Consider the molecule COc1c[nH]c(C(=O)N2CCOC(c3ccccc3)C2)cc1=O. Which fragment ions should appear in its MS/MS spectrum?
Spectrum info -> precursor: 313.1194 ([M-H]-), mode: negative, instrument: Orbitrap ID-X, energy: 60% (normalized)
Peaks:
s > 30 %	109.0163	178.0375	192.0531	298.0949
m 5–30 %	65.9979	81.0214	108.0085	124.0397
